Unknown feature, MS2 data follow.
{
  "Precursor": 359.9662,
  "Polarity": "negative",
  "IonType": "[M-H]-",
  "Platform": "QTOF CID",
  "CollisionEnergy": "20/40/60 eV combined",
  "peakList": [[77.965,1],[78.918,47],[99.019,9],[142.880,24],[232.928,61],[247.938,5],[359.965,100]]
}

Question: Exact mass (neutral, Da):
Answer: 360.9732
Question: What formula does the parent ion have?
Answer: C11H11BrN3O4S-
Question: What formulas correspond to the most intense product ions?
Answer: 247.938 C7H7BrNO2S-; 232.928 C7H6BrO2S-; 99.019 C3H3N2O2-; 78.918 Br-
Question: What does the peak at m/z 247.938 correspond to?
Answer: C7H7BrNO2S-
Question: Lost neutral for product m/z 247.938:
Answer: C4H4N2O2
Question: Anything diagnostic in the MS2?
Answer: 78.918 = bromide
Question: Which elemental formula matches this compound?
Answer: C11H12BrN3O4S
Question: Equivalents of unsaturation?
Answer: 7
Question: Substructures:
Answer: sulfonamide; benzene ring; aryl bromide
Question: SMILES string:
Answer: Cc1ccc(Br)c(S(=O)(=O)NCCc2nc(=O)o[nH]2)c1
